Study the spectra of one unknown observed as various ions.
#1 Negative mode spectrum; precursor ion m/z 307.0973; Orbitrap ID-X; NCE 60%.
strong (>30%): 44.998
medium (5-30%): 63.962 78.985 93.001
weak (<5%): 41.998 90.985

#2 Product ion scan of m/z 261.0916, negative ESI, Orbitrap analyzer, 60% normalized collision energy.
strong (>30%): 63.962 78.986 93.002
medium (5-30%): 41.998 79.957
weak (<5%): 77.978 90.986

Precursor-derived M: 262.0991 from 307.0973 as [M+HCOO]-, 262.0989 from 261.0916 as [M-H]-.
Q: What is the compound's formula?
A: C10H18N2O4S
Q: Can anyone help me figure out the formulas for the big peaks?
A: from the [M+HCOO]- precursor, 93.001 C2H5O2S-, 78.985 CH3O2S-, 63.962 O2S-
Q: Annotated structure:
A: C1CCC(NC(=O)N2CCOCC2)CS1(=O)=O
